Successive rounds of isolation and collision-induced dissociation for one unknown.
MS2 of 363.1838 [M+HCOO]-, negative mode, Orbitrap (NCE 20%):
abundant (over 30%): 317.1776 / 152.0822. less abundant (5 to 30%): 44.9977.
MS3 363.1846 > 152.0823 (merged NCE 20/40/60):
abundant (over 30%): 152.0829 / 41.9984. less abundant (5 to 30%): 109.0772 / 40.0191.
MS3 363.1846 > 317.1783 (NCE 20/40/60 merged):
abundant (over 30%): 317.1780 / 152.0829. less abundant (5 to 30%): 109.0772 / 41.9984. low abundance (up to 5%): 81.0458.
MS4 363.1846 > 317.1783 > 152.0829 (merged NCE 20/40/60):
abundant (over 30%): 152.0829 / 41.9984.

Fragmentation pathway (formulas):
C18H24FN4O3- -(C11H14FNO2)-> C7H10N3O-
C18H24FN4O3- -(CH2O2)-> C17H22FN4O- -(C10H12FN)-> C7H10N3O-
{"formula": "C17H23FN4O", "smiles": "CCCc1cc(C(=O)NCC(c2cccc(F)c2)N(C)C)n[nH]1", "name": "N-[2-(dimethylamino)-2-(3-fluorophenyl)ethyl]-3-propyl-1H-pyrazole-5-carboxamide"}
